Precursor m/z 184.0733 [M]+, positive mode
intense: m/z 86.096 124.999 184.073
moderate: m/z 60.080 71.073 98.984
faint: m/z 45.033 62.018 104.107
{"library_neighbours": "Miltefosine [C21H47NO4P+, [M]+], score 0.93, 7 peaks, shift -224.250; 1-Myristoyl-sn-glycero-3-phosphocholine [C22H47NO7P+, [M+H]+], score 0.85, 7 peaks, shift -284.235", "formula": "C5H15NO4P+", "fragments": "124.999 C2H6O4P+; 86.096 C5H12N+; 60.080 C3H10N+", "diagnostic_ions": "104.107 = choline; 60.080 = protonated trimethylamine", "class": "Organonitrogen compounds", "name": "phosphocholine", "smiles": "C[N+](C)(C)CCOP(=O)(O)O", "instrument": "Orbitrap ID-X", "collision_energy": "30% (normalized)"}
